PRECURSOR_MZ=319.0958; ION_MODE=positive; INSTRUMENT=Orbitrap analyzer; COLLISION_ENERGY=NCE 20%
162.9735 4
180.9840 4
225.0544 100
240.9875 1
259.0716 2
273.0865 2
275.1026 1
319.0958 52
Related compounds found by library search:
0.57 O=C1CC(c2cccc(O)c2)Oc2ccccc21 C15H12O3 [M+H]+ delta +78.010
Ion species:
[M+H]+
Top-ranked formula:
C20H14O4
Formula, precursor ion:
C20H15O4+
Please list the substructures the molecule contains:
lactone; phenol; benzene ring
Resolved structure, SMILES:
O=C1OC(c2ccc(O)cc2)(c2ccc(O)cc2)c2ccccc21
Name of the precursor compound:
phenolphthalein
